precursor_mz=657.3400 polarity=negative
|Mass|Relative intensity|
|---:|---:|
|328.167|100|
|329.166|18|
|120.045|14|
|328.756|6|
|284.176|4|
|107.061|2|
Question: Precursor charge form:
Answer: [2M-H]-
Question: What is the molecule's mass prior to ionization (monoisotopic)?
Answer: 329.1739
Question: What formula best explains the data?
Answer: C18H23N3O3
Question: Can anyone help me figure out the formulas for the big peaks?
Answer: 328.167 C18H22N3O3-, 284.176 C17H22N3O-, 120.045 C7H6NO-
Question: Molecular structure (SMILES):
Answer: Cc1nn(C(C)(C)C)cc1C(C)NC(=O)c1cccc(C(=O)O)c1
Question: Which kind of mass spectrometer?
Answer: Bruker timsTOF Pro 2
Question: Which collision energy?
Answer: 20/40/60 eV combined
Question: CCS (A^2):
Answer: 267.3
